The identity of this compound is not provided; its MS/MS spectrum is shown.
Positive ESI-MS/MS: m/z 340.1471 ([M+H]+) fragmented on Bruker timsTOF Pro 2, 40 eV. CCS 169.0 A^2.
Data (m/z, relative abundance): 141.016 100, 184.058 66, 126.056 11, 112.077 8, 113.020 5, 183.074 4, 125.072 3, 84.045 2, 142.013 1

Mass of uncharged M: 339.1394. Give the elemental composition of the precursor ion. C16H20F2N3O3+. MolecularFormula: C16H19F2N3O3. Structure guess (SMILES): CCN1CC(C(=O)NCCNC(=O)c2ccc(F)cc2F)CC1=O.
